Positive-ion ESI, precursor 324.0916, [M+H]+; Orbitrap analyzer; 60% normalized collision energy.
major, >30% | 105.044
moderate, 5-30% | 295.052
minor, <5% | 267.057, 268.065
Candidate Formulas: C16H13N5OS (+0.8 ppm), C12H18FNO6S (+1.4 ppm), C8H17F3N3O5P (-4.5 ppm), C9H16F3NO8 (+4.7 ppm); 33 CHNOPSFCl formulas within 5 ppm
Formula: C16H13N5OS
Rdbe: 13
Smiles: CCOc1ccccc1-c1nn2c(-c3ccncc3)nnc2s1
